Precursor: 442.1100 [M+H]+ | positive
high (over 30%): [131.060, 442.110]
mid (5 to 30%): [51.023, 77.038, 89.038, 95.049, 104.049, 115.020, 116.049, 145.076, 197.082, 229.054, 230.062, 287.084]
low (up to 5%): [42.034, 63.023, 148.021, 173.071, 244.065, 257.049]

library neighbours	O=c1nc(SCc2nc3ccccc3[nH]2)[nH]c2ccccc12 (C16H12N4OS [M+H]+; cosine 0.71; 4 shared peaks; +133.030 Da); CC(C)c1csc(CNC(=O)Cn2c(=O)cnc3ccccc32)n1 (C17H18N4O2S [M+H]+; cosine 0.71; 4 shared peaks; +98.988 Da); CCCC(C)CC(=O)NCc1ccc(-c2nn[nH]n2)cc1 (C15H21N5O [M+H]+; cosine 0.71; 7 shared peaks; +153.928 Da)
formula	C21H20ClN5O2S
fragments	229.054 C11H9N4S+, 116.049 C8H6N+, 104.049 C7H6N+, 89.038 C7H5+, 77.038 C6H5+
diagnostic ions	77.038 = phenyl
groups	amide, benzene ring, aryl chloride
smiles	Cc1cc(C)c(OCC(=O)NCc2ccc(-c3nn4c(C)nnc4s3)cc2)c(Cl)c1
instrument	Orbitrap ID-X, MSn scans merged into one pseudo-MS2
collision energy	stepped or merged NCE 20/40/45/60
